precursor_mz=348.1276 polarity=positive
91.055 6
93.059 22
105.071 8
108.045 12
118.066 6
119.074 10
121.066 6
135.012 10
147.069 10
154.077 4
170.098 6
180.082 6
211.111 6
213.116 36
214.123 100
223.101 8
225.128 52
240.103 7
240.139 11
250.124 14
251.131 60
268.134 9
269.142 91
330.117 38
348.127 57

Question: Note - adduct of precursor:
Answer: [M+H]+
Question: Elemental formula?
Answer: C18H21NO4S
Question: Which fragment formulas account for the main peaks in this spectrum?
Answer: 330.117 C18H20NO3S+, 269.142 C17H19NO2+, 250.124 C17H16NO+, 214.123 C14H16NO+, 108.045 C6H6NO+
Question: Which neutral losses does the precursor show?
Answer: H2O (water) to 330.117
Question: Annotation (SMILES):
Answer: Cc1cc(C)cc(Oc2ccc(NC(=O)C(C)S(C)(=O)=O)cc2)c1
Question: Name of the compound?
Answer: N-[4-(3,5-dimethylphenoxy)phenyl]-2-methanesulfonylpropanamide
Question: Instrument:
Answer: Bruker timsTOF Pro 2
Question: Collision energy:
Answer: stepped 20/40/60 eV
Question: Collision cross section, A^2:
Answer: 192.2
